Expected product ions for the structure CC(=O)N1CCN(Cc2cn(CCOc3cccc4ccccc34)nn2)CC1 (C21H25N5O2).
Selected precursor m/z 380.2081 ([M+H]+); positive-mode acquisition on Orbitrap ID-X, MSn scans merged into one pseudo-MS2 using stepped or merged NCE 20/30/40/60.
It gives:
m/z 82.0650/60 [C5H8N+] 87.0916/37 [C4H11N2+] 99.0915/27 [C5H11N2+] 128.0619/28 [C10H8+] 129.1022/41 [C6H13N2O+] 141.1022/26 [C7H13N2O+] 150.0464/28 152.0620/55 [C12H8+] 153.0698/29 [C12H9+] 171.0805/57 [C12H11O+] 180.0808/31 181.0649/56 224.1072/100 338.1979/27 [C19H24N5O+] 352.2021/27 380.2085/50 [C21H26N5O2+].
